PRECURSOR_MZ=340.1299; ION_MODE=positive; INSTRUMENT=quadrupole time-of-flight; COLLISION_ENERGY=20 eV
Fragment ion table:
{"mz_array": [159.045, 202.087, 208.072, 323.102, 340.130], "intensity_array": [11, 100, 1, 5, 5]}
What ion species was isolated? [M+H]+
Give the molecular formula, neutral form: C18H17N3O4
Give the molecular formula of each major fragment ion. 323.102 C18H15N2O4+, 202.087 C12H12NO2+, 159.045 C10H7O2+
Which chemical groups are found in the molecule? amide; aniline nitrogen; nitro; benzene ring; furan
Which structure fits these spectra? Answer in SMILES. Cc1c(C(=O)NCCNc2ccc([N+](=O)[O-])cc2)oc2ccccc12
